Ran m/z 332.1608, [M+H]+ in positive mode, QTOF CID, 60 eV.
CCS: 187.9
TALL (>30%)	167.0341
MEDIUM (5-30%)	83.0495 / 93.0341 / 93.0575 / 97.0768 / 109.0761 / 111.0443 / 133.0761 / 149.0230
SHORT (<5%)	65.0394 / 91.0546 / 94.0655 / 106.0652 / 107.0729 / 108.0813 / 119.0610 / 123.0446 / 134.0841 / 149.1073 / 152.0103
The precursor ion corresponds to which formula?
C17H22N3O4+
Major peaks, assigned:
167.0341 C8H7O4+, 149.0230 C8H5O3+, 133.0761 C8H9N2+, 109.0761 C6H9N2+, 93.0341 C6H5O+
Fragment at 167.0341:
C8H7O4+
Proposed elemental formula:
C17H21N3O4
Structure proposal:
CCc1oc(C(=O)N2CCCC2c2cnn(C)c2C)cc1C(=O)O
